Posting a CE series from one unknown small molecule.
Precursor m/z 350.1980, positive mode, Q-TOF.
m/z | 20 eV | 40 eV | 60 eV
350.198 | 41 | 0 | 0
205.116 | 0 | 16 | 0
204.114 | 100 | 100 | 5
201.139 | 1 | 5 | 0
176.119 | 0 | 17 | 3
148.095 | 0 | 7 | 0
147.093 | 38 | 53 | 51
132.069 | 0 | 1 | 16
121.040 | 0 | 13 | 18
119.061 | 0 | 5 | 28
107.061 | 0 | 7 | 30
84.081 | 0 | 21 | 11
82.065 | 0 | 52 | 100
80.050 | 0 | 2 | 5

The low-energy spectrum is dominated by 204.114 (C11H14N3O+), the high-energy spectrum by 82.065 (C5H8N+).
Q: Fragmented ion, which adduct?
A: [M+H]+
Q: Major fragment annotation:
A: 204.114 C11H14N3O+; 176.119 C10H14N3+; 147.093 C9H11N2+; 132.069 C8H8N2+; 121.040 C6H5N2O+; 119.061 C7H7N2+; 107.061 C6H7N2+; 84.081 C5H10N+
Q: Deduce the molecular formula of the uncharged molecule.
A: C20H23N5O
Q: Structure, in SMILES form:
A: CCn1c(C2CCCN2CC(=O)Nc2cccnc2)nc2ccccc21
